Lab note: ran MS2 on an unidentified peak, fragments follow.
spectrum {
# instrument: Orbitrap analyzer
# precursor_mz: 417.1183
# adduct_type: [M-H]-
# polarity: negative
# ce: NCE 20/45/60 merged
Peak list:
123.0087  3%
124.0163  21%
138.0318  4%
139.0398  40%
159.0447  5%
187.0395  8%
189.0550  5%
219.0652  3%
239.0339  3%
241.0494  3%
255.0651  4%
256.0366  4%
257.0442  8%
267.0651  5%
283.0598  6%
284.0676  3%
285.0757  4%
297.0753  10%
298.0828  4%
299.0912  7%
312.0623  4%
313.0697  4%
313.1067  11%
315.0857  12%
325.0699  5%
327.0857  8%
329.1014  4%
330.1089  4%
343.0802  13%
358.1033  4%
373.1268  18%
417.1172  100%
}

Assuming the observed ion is [M-H]-, M is 417.1183 + 1.0073 = 418.1256 Da.
The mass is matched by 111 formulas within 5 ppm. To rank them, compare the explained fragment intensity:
C15H23FN6O3S2 -0.3 ppm, 100%
C22H23FO5S +1.3 ppm, 100%
C21H22O9 -1.9 ppm, 100%
Tied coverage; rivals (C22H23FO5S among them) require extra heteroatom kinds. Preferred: C21H22O9, -1.9 ppm, RDBE 11.
Candidate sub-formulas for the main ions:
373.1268 C20H21O7-, loss of carbon dioxide (CO2)
343.0802 C18H15O7-, loss of C3H6O2
327.0857 C18H15O6-, loss of C3H6O3
315.0857 C17H15O6-, loss of C4H6O3
313.1067 C18H17O5-, loss of C3H4O4
297.0753 C17H13O5-, loss of C4H8O4
257.0442 C14H9O5-, loss of C7H12O4
139.0398 C7H7O3-, loss of C14H14O6
124.0163 C6H4O3-, loss of C15H17O6
Substructure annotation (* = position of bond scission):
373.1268 *C1C(CO)Cc2c(cc3c(c2O)OCO3)C1c1cc(OC)c(O)c(OC)c1
315.0857 *Cc1c(C(*)c2cc(OC)c(O)c(OC)c2)cc2c(c1O)OCO2
Pretty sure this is COc1cc(C2c3cc4c(c(O)c3CC(CO)C2C(=O)O)OCO4)cc(OC)c1O - formula checks out as C21H22O9.
